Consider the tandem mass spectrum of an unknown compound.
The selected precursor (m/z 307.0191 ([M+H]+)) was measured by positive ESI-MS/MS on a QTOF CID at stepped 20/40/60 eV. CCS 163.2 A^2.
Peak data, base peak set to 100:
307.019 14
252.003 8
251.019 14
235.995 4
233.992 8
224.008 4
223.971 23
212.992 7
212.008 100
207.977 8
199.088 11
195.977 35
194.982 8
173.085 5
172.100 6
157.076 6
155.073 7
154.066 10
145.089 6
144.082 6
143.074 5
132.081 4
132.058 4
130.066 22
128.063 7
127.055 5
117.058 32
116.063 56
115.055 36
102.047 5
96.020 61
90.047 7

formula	C12H11BrN4O
smiles	O=C(NC1(c2cccc(Br)c2)CC1)c1c[nH]nn1
